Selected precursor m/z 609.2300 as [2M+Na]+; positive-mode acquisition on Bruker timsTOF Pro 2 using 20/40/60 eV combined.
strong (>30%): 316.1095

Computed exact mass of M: 293.1198. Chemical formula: C14H19N3O2S.
